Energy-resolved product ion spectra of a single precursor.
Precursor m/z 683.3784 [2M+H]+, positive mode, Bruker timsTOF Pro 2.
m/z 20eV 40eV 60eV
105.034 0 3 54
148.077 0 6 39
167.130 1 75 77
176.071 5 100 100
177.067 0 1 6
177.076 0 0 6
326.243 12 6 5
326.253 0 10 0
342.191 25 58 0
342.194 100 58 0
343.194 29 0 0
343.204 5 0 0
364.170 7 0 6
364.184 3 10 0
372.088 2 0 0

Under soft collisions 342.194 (C18H24N5O2+) leads; under hard collisions 176.071 (C10H10NO2+) leads.
FORMULA	C18H23N5O2
SMILES	CN(CC(=O)N1CCC(c2nncn2C)CC1)C(=O)c1ccccc1
